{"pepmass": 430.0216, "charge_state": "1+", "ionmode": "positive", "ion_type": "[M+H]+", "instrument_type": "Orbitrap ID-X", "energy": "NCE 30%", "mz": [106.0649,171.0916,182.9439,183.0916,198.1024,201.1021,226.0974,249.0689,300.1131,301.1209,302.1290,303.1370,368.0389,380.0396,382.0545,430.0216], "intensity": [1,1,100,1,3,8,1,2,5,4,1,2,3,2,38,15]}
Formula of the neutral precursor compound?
C19H16BrN3O2S
Report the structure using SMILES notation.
Cc1ccc(-n2nc3c(c2NC(=O)c2ccccc2Br)C[S+]([O-])C3)cc1
